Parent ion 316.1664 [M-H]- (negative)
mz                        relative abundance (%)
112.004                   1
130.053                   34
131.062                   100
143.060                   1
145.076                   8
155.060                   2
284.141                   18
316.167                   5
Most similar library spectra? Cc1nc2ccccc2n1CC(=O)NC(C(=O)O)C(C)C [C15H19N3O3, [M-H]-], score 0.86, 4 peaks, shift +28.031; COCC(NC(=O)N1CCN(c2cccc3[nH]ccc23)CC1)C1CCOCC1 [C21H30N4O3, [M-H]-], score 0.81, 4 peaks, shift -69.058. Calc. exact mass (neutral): 317.1739. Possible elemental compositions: C17H23N3O3 (-0.8 ppm), C14H27ClF3NO (+1.1 ppm), C12H26F3N3OS (-3.8 ppm), C17H23F4N (-9.4 ppm); 23 CHNOPSFCl formulas within 10 ppm. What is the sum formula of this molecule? C17H23N3O3. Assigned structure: COC(=O)C(CC(C)C)NC(=O)Cn1c(C)nc2ccccc21. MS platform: Bruker timsTOF Pro 2. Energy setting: 20/40/60 eV combined. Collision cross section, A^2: 177.3.
